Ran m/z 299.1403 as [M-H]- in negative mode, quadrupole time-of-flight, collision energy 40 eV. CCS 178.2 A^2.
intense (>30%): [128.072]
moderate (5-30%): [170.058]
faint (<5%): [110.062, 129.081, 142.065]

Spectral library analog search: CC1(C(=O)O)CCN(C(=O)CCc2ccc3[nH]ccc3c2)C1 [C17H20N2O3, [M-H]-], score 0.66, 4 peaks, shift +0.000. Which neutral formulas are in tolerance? C17H20N2O3 (+0.6 ppm), C10H26ClN4O2P (-2.0 ppm), C14H24ClF3O (+2.7 ppm), C12H20F4N2O2 (+4.9 ppm), C11H22F2N2O5 (-7.0 ppm); 33 CHNOPSFCl formulas within 10 ppm. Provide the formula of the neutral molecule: C17H20N2O3. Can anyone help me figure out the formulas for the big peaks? 142.065 C10H8N-, 128.072 C6H10NO2-. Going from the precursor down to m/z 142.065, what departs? C7H11NO3. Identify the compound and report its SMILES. C(Cc1ccc2[nH]ccc2c1)C(=O)N1CCCCC1C(=O)O.
